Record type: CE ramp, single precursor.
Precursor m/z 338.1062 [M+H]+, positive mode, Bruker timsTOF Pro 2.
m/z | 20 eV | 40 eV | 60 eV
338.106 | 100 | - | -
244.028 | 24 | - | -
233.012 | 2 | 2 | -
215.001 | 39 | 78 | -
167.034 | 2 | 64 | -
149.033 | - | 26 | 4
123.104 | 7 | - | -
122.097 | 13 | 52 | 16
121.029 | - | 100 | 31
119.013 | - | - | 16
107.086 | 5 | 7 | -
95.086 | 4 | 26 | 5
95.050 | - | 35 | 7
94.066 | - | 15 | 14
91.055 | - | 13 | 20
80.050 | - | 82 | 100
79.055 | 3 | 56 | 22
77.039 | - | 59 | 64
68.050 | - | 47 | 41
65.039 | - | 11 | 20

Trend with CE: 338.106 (C16H20NO5S+) dominant early, 80.050 (C5H6N+) dominant late.
- Formula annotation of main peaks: 244.028 C9H10NO5S+, 215.001 C8H7O5S+, 122.097 C8H12N+, 121.029 C7H5O2+, 119.013 C7H3O2+, 95.086 C7H11+, 95.050 C6H7O+, 94.066 C6H8N+
- Formula: C16H19NO5S
- Suggested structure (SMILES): COc1ccc(C(=O)O)cc1S(=O)(=O)N1CC2CC=CCC2C1
